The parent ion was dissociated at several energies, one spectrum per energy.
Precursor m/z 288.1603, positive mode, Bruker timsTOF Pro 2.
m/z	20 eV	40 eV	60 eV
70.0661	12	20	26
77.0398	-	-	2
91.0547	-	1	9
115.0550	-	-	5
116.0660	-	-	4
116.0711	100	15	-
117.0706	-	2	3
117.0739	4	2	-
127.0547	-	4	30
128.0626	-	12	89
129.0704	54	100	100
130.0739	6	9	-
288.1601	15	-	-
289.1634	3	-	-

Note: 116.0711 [C5H10NO2+] is the top peak at low CE, replaced by 129.0704 [C10H9+] once the energy is high.
ADDUCT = [M+H]+
FRAGMENTS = 129.0704 C10H9+, 128.0626 C10H8+, 127.0547 C10H7+, 116.0711 C5H10NO2+, 70.0661 C4H8N+
FORMULA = C17H21NO3
SMILES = O=C(O)C1CCCN1C(=O)CC1CCc2ccccc2C1
